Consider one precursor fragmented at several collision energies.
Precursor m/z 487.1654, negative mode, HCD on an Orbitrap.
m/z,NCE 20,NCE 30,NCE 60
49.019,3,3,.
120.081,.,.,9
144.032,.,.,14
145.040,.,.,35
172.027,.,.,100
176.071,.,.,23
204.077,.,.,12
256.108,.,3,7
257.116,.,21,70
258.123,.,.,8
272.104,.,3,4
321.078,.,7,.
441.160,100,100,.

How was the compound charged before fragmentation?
[M+HCOO]-
MolecularFormula:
C22H26N4O4S
What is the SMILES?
Cc1ccc(N(C)S(=O)(=O)c2cc(-c3[nH]ncc3C(=O)N3CCCCC3)oc2C)cc1
Identified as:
N,2-DIMETHYL-N-(4-METHYLPHENYL)-5-[4-(PIPERIDINE-1-CARBONYL)-1H-PYRAZOL-5-YL]FURAN-3-SULFONAMIDE
